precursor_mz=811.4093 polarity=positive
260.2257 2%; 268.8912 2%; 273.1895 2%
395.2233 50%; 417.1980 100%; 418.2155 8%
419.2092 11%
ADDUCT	[2M+Na]+
FORMULA	C21H26N6O2
INSTRUMENT	Bruker timsTOF Pro 2
COLLISION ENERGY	stepped 20/40/60 eV
CCS	280.1
